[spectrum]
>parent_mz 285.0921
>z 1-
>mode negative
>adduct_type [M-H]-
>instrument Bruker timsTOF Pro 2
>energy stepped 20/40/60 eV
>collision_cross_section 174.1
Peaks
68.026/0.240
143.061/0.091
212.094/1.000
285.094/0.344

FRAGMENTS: 143.061 C9H7N2-, 68.026 C2H2N3-
FORMULA: C13H14N6S
SMILES: Cc1nsc(NCc2ccc(Cn3cncn3)cc2)n1
